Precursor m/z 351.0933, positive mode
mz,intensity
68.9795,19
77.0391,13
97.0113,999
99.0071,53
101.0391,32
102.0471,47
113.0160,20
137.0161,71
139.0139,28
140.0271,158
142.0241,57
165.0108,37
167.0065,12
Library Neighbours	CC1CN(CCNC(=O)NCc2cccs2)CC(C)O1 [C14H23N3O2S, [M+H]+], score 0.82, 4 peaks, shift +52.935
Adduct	[M+H]+
Neutral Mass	350.0856
Formula	C17H19ClN2O2S
Precursor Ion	C17H20ClN2O2S+
Smiles	CC(=O)NC(CC(=O)N(C)Cc1cccs1)c1ccc(Cl)cc1
Instrument	Bruker timsTOF Pro 2
Collision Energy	60 eV
Ccs	179.7
